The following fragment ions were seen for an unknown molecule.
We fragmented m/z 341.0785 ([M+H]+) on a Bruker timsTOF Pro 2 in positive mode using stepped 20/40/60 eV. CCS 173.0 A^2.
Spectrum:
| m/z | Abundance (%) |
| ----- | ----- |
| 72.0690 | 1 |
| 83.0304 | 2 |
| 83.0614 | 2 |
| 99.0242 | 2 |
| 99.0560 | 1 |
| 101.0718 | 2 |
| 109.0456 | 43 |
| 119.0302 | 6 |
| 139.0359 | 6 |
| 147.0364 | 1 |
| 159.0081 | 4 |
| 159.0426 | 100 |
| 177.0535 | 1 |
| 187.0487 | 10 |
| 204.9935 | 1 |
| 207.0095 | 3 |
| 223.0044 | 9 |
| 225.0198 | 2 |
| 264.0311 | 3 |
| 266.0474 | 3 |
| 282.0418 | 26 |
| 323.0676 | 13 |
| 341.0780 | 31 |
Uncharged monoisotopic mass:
340.0705
Parent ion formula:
C12H16F3N2O4S+
Which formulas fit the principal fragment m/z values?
323.0676 C12H14F3N2O3S+, 282.0418 C10H11F3NO3S+, 223.0044 C8H6F3O2S+, 139.0359 C8H5F2+
m/z 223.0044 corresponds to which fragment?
C8H6F3O2S+
So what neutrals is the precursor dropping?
H2O (water) to 323.0676
Identify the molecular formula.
C12H15F3N2O4S
Unsaturation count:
5
Which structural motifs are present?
amide; alcohol; sulfonamide; benzene ring; trifluoromethyl
Give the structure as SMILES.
CNC(=O)C(CO)NS(=O)(=O)c1ccc(C(F)(F)F)cc1C
